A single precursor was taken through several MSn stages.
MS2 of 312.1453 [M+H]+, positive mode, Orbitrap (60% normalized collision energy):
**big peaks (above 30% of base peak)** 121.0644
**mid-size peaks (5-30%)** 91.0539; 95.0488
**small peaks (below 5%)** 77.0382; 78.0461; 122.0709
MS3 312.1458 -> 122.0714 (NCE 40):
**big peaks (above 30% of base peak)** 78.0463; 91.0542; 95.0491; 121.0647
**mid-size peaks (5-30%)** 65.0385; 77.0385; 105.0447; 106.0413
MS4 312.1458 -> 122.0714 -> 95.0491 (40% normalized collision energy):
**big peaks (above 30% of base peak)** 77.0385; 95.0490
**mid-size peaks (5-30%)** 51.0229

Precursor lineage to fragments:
C16H18N5O2+ -(C10H10N2O2)-> C6H8N3+
1. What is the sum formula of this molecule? C16H17N5O2
2. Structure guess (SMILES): COc1ccc(Cc2noc(C3CCc4ncnn4C3)n2)cc1
